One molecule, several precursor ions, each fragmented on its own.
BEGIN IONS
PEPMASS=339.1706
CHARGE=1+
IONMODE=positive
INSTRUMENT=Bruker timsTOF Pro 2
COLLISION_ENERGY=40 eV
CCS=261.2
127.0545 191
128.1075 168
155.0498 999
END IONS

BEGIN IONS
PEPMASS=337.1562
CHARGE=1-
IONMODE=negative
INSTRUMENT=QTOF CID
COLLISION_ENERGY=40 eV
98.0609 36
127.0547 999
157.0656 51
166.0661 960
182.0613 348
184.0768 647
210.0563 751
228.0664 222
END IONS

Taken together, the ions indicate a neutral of 338.1633 from 339.1706 as [M+H]+, 338.1635 from 337.1562 as [M-H]-.
Empirical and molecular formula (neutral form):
C20H22N2O3
Write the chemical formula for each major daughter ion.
from the [M-H]- precursor, 210.0563 C13H8NO2-; 184.0768 C12H10NO-; 182.0613 C12H8NO-; 166.0661 C12H8N-; 127.0547 C10H7-
Tentative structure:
O=C(NCC(=O)N1CCOCC12CCC2)c1ccc2ccccc2c1
